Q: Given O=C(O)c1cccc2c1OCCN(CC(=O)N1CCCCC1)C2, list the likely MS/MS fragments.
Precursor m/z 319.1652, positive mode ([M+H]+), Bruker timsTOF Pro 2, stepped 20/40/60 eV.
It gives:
77.0395(2)
98.0968(4)
105.0703(3)
133.0291(8)
135.0446(13)
147.0446(2)
161.0605(5)
206.0819(100)
301.1554(6)
319.1660(46)
